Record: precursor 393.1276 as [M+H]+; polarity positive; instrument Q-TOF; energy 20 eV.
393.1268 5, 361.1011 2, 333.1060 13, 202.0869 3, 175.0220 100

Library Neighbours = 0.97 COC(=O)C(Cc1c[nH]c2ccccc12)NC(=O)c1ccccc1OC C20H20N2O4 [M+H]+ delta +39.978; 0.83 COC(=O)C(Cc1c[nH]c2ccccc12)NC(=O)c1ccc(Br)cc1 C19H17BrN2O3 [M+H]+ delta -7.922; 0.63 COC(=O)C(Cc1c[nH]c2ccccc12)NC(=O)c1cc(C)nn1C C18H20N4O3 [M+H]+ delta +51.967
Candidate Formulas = C22H20N2O3S (+2.2 ppm), C21H25ClO3S (-2.5 ppm), C18H26ClFO4S (-5.4 ppm), C13H23F3N2O6S (-6.6 ppm), C17H25ClO8 (-8.9 ppm); 161 CHNOPSFCl formulas within 10 ppm
Formula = C22H20N2O3S
Smiles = COC(=O)C(Cc1c[nH]c2ccccc12)NC(=O)c1sc2ccccc2c1C
